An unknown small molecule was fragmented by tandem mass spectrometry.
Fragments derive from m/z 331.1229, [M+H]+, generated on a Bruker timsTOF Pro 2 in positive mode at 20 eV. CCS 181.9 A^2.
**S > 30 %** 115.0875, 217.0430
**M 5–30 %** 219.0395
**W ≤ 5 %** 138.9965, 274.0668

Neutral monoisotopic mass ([M+H]+): 331.1229 - 1.0073 = 330.1156 Da
Formula: C16H18N4O2S, +1.7 ppm, RDBE 10 (one of 68 candidates at 10 ppm).
Peak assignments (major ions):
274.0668 C13H12N3O2S+, loss of C3H7N
217.0430 C11H9N2OS+, loss of C5H10N2O
138.9965 C5H3N2OS+, loss of C11H16N2O
115.0875 C5H11N2O+, loss of C11H8N2OS
With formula C16H18N4O2S, the structure that explains the spectrum is C(=O)(CNC(=O)Nc1nc(Cc2ccccc2)cs1)NC1CC1.
